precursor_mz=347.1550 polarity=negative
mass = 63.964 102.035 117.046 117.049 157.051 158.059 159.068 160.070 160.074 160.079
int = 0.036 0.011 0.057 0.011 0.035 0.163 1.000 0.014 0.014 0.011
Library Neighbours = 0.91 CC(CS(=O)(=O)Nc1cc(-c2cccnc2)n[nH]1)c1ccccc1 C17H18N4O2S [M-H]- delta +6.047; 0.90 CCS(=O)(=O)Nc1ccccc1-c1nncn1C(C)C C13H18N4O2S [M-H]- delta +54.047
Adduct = [M-H]-
Formula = C17H24N4O2S
Fragments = 159.068 C8H7N4-, 157.051 C8H5N4-, 63.964 O2S-
Groups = aniline nitrogen; sulfonamide; benzene ring
Smiles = c1cccc(NS(=O)(=O)CC2CCCC2)c1-c1nncn1C(C)C
Instrument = Bruker timsTOF Pro 2
Collision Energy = 60 eV
Ccs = 181.6
